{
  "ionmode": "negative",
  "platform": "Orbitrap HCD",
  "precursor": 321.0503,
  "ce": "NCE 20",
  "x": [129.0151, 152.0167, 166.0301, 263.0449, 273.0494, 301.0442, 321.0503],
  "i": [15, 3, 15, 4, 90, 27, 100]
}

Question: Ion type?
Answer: [M-H]-
Question: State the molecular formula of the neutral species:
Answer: C15H12F2N2O2S
Question: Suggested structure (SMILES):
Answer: Cc1sc(NC(=O)COc2ccc(F)cc2F)c(C#N)c1C
Question: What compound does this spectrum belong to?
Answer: N-(3-cyano-4,5-dimethylthiophen-2-yl)-2-(2,4-difluorophenoxy)acetamide
